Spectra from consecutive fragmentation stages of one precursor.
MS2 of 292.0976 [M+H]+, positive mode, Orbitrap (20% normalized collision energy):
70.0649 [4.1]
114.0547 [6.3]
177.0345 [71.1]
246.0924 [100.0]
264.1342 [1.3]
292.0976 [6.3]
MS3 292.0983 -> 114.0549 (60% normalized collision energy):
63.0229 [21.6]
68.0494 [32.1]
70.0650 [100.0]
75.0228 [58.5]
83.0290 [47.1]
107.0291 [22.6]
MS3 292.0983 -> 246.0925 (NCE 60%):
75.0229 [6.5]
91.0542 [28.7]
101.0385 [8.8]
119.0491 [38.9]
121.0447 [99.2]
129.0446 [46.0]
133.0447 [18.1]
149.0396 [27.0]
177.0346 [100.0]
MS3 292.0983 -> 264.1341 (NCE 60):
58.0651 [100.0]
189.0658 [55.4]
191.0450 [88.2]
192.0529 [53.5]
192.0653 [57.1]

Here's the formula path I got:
C15H15FNO4+ -(C10H7FO2)-> C5H8NO2+
C15H15FNO4+ -(CH2O2)-> C14H13FNO2+
From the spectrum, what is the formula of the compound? C15H14FNO4
Structure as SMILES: o1c(C(=O)N2CCCC2C(=O)O)c(C)c2cccc(F)c12
